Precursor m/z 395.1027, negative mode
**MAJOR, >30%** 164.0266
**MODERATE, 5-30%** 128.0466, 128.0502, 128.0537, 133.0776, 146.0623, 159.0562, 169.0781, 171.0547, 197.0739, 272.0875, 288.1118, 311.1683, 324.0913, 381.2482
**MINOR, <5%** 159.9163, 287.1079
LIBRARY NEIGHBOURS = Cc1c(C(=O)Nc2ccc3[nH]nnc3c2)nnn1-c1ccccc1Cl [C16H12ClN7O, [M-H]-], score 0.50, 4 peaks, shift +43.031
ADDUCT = [M-H]-
FORMULA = C19H17ClN6O2
SMILES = Cc1c(C(=O)Nc2ccc3c(c2)N(C(N)=O)CC3)nnn1-c1ccccc1Cl
NAME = 6-[1-(2-chlorophenyl)-5-methyl-1H-1,2,3-triazole-4-amido]-2,3-dihydro-1H-indole-1-carboxamide
INSTRUMENT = Bruker timsTOF Pro 2
COLLISION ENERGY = 40 eV
CCS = 206.6
